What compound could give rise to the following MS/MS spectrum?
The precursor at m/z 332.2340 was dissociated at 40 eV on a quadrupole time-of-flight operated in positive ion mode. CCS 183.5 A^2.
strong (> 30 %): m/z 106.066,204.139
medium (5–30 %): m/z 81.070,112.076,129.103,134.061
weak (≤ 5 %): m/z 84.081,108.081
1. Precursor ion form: [M+H]+
2. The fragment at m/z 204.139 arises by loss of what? C6H12N2O
3. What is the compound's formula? C19H29N3O2
4. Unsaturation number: 7
5. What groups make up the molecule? amide; tertiary amine; benzene ring; piperidine
6. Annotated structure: CC(C)CCC(=O)Nc1ccccc1CN1CCCC(C(N)=O)C1
7. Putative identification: 1-{[2-(4-methylpentanamido)phenyl]methyl}piperidine-3-carboxamide
